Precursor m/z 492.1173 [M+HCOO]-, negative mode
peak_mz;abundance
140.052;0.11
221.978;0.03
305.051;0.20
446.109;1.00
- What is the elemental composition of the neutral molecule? C22H23ClFN3O2S
- Top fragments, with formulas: 446.109 C22H22ClFN3O2S-; 140.052 C7H7FNO-
- Canonical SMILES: CC(C)(C)c1nc(-c2cccc(Cl)c2)c(CNC(=O)Nc2ccc(CO)c(F)c2)s1
- Instrument: Orbitrap ID-X
- Which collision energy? 15% (normalized)
